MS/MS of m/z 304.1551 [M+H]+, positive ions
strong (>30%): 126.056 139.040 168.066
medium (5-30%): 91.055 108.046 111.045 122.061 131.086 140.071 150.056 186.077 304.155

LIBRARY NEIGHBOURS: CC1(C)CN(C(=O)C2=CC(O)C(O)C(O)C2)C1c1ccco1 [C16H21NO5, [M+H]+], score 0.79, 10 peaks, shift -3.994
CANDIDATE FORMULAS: C17H21NO4 (+2.5 ppm), C12H21F4NO3 (+6.8 ppm), C18H22FNS (+7.0 ppm); 23 CHNOPSFCl formulas within 10 ppm
FORMULA: C17H21NO4
FRAGMENTS: 168.066 C8H10NO3+, 150.056 C8H8NO2+, 139.040 C7H7O3+, 131.086 C10H11+, 126.056 C6H8NO2+
SMILES: OC1CC(C(=O)N2CC(C)C2c2ccccc2)=CC(O)C1O
NAME: (1R,2S,3R)-5-(3-methyl-2-phenylazetidine-1-carbonyl)cyclohex-4-ene-1,2,3-triol
INSTRUMENT: Bruker timsTOF Pro 2
COLLISION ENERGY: 20 eV
CCS: 243.7
